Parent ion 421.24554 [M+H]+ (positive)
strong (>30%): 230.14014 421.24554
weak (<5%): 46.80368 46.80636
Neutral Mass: 420.2386
Formula: C22H28N8O
Fragments: 230.14014 C12H16N5+
Smiles: Cc1cc(N2CCC(COc3ccc4nc(C(C)(C)C)cn4n3)CC2)n2ncnc2n1
Instrument: Orbitrap ID-X
Collision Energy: 20% (normalized)
